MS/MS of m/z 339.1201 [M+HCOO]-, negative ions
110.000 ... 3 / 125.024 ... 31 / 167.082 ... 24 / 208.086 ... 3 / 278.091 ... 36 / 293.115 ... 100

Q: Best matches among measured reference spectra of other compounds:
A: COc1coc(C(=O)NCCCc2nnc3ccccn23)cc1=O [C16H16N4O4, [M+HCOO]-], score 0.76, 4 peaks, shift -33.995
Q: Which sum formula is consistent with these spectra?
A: C14H18N2O5
Q: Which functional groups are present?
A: amide, methoxy, piperidine
Q: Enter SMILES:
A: CNC(=O)C1CCCCN1C(=O)c1cc(=O)c(OC)co1
Q: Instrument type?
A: Bruker timsTOF Pro 2
Q: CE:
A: 20 eV
Q: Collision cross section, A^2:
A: 173.3
